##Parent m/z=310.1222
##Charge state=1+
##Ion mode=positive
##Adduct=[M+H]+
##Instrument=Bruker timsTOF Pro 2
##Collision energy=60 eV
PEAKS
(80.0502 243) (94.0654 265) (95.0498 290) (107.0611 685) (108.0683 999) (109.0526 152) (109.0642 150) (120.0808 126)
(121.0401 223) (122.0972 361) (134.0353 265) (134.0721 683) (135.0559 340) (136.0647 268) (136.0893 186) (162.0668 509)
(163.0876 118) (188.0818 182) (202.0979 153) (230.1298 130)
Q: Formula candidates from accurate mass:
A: C14H19N3O3S (+0.7 ppm), C12H21FNO5P (+2.5 ppm), C10H19N3O8 (-7.4 ppm), C8H19ClF3N5O2 (-9.7 ppm); 39 CHNOPSFCl formulas within 10 ppm
Q: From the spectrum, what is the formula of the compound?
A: C14H19N3O3S
Q: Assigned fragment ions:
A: 134.0721 C7H8N3+; 108.0683 C6H8N2+; 107.0611 C6H7N2+
Q: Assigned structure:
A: O=S(C)(=O)C1(C(=O)Nc2cnc(C3CC3)nc2)CCCC1
